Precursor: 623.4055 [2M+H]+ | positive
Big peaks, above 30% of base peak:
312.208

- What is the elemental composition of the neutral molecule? C19H25N3O
- Instrument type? Bruker timsTOF Pro 2
- Which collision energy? 20 eV
- CCS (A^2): 247.8
